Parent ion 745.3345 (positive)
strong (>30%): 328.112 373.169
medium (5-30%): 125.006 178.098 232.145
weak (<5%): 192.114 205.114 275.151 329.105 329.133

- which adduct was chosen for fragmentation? [2M+H]+
- Neutral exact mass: 372.1620
- Which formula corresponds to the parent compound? C19H24N4O2S
- MS2 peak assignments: 373.169 C19H25N4O2S+; 232.145 C13H18N3O+; 178.098 C9H12N3O+; 125.006 C6H5OS+
- Note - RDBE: 10
- Structural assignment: CCNC(=O)c1ccc(N2CCC(NC(=O)c3ccc(C)s3)CC2)nc1
- Instrument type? Bruker timsTOF Pro 2
- Which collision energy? 20/40/60 eV combined
- Collision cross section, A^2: 274.7
